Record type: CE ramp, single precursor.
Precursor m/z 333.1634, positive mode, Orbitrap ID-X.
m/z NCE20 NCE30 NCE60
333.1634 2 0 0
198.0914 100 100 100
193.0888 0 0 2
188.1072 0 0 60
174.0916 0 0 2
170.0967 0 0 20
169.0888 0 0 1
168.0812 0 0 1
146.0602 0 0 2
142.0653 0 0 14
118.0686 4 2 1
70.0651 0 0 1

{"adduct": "[M+H]+", "formula": "C18H24N2O2S", "smiles": "CSCCC(CO)NC(=O)c1ccc2[nH]c3c(c2c1)CCCC3", "name": "EiM08-40300"}
